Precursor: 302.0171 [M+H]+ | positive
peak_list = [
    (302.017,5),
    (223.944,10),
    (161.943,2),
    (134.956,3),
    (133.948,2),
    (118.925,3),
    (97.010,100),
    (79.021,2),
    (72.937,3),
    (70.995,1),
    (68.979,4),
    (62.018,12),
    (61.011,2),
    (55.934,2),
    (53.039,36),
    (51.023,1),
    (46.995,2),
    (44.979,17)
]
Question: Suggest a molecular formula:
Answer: C13H13Cl2NOS
Question: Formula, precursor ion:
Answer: C13H14Cl2NOS+
Question: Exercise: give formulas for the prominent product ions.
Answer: 97.010 C5H5S+
Question: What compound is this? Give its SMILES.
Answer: Clc1cc(Cl)cc(CNCc2cccs2)c1OC
Question: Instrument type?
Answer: Orbitrap ID-X, MSn scans merged into one pseudo-MS2
Question: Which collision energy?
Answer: merged NCE 15/20/40/60
